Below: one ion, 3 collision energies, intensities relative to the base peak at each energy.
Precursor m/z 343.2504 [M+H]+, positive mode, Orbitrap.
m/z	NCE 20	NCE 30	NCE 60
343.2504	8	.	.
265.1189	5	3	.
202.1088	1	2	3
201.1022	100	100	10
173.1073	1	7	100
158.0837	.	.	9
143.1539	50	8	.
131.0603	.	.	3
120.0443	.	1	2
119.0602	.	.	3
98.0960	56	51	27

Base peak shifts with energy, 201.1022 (C12H13N2O+) first, then 173.1073 (C11H13N2+) at the top of the ramp.
FRAGMENTS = 201.1022 C12H13N2O+; 173.1073 C11H13N2+; 143.1539 C8H19N2+; 98.0960 C6H12N+
FORMULA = C20H30N4O
SMILES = CN(C)CC1CCN(C(=O)C(C)(C)Cc2nc3ccccc3[nH]2)CC1
